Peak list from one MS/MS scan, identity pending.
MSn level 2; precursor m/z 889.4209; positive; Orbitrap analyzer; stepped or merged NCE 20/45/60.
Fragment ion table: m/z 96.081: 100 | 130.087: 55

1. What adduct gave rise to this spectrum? [M+H]+
2. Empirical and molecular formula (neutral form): C49H54F2N8O6
3. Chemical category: Benzenoids / Fluorenes
4. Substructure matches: amide; methoxy; carbamate; benzene ring; piperidine; pyrrolidine; imidazole
5. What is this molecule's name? Ledipasvir
6. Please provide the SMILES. COC(=O)NC(C(=O)N1CC2(CC2)CC1c1ncc(-c2ccc3c(c2)C(F)(F)c2cc(-c4ccc5nc(C6C7CCC(C7)N6C(=O)C(NC(=O)OC)C(C)C)[nH]c5c4)ccc2-3)[nH]1)C(C)C
